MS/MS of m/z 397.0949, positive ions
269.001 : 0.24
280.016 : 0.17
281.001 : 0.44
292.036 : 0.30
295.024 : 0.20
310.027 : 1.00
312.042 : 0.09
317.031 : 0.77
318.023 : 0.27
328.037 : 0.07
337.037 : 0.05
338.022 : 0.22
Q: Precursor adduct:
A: [M+H]+
Q: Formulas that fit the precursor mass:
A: C10H24N2O10S2 (+1.0 ppm), C19H13FN4O5 (+1.6 ppm), C17H15F3N4O2S (+2.1 ppm); 211 CHNOPSFCl formulas within 10 ppm
Q: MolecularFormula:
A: C17H15F3N4O2S
Q: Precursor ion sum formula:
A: C17H16F3N4O2S+
Q: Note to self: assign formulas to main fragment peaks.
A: 338.022 C14H7F3N3O2S+, 337.037 C14H8F3N4OS+, 312.042 C13H9F3N3OS+, 310.027 C13H7F3N3OS+, 281.001 C12H4F3N2OS+, 280.016 C12H5F3N3S+
Q: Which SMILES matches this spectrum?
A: CC(C)NC(=O)Cc1nc2c(-c3cccc(C(F)(F)F)c3)nsc2c(=O)[nH]1
Q: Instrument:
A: Bruker timsTOF Pro 2
Q: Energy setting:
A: 40 eV
Q: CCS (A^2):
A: 187.4
